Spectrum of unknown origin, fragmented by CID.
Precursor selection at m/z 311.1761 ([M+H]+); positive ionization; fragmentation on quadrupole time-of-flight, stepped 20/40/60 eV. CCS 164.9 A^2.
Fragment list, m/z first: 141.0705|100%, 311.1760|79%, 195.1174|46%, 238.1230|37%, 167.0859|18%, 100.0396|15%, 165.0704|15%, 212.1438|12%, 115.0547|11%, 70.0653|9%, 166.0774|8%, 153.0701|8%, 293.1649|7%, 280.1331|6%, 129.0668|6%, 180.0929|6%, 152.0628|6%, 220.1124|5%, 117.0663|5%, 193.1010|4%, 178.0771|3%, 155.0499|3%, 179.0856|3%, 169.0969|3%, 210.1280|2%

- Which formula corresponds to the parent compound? C19H22N2O2
- Structure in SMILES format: CNC(=O)CC(=O)N1CCCC1Cc1ccc2ccccc2c1
